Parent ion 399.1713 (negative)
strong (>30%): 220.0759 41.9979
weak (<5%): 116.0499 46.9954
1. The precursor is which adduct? [M-H]-
2. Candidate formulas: C25H24N2O3 (-0.3 ppm), C16H34FN2O2PS2 (+0.6 ppm), C17H26ClFN6O2 (-1.0 ppm); 55 CHNOPSFCl formulas within 5 ppm
3. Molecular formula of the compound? C25H24N2O3
4. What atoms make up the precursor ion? C25H23N2O3-
5. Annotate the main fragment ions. 220.0759 C15H10NO-, 41.9979 CNO-
6. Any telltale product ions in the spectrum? 41.9979 = cyanate
7. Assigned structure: COc1ccc(C(CNC(=O)c2ccccc2OC)c2c[nH]c3ccccc23)cc1
8. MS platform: Orbitrap ID-X
9. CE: NCE 60
